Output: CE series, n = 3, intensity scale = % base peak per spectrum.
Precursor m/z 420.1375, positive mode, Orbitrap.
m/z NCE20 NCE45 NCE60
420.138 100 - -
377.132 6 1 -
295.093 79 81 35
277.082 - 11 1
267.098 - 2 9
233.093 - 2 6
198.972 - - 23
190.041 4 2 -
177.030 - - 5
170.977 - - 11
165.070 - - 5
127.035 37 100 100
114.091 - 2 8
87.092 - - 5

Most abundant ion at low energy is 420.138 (C20H20F2N3O5+); at high energy it is 127.035 (C7H5F2+).
What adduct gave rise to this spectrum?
[M+H]+
Which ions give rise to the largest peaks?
127.035 C7H5F2+
State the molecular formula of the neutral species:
C20H19F2N3O5
Name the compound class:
Pyridines and derivatives / Pyridinecarboxylic acids and derivatives
Candidate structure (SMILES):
CC1CCOC2Cn3cc(C(=O)NCc4ccc(F)cc4F)c(=O)c(O)c3C(=O)N12
What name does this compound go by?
Dolutegravir
